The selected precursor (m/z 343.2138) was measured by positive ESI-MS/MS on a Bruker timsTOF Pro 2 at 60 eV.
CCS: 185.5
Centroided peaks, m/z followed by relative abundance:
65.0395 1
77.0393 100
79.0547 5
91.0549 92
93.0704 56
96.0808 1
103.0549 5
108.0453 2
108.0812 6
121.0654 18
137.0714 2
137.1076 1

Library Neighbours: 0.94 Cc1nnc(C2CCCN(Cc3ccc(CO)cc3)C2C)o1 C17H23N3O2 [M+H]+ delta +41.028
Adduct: [M+H]+
Formula: C19H26N4O2
Precursor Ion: C19H27N4O2+
Diagnostic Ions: 91.0549 = benzyl/tropylium, 77.0393 = phenyl
Smiles: Cc1noc(C23CCN(C)CC2CN(Cc2ccc(CO)cc2)C3)n1
